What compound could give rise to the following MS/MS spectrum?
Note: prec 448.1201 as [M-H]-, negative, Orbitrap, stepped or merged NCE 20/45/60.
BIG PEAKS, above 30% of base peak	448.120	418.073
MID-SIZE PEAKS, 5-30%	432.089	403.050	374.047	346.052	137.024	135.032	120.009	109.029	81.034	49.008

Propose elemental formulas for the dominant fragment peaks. 432.089 C24H15FNO6-, 418.073 C23H13FNO6-
Can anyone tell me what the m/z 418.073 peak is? C23H13FNO6-
Formula: C25H20FNO6
Present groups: amide, methoxy, benzene ring, aryl fluoride
Candidate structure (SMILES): COc1cc(C(=O)Nc2ccc3oc(-c4ccccc4F)cc(=O)c3c2)cc(OC)c1OC
